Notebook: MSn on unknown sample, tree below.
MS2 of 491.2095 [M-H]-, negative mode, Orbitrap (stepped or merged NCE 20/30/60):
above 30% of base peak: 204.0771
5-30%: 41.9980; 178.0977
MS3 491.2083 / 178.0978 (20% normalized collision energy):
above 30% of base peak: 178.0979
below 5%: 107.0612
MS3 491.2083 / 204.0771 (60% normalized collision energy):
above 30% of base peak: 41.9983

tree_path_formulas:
C27H28FN4O4-, minus C18H16FNO3 gives C9H12N3O-
C27H28FN4O4-, minus C17H18FNO2 gives C10H10N3O2-
{"formula": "C27H29FN4O4", "smiles": "COc1cc2c(cc1OC)C(c1ccc(F)cc1)N(C(=O)NC(C)C(=O)NCc1ccccn1)CC2"}
